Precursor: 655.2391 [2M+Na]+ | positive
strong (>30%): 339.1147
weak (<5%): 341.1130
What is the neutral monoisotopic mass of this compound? 316.1245
Which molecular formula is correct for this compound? C17H20N2O2S
Instrument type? Bruker timsTOF Pro 2
Collision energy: 40 eV
CCS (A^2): 241.0
